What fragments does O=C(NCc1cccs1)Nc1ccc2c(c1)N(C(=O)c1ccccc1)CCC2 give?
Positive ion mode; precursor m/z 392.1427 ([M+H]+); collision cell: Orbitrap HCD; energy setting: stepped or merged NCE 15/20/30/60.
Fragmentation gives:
97.0103; 1.00,
105.0331; 0.23,
265.1335; 0.04,
291.1130; 0.06,
308.1392; 0.13,
349.1364; 0.17,
375.1158; 0.15,
392.1419; 0.12
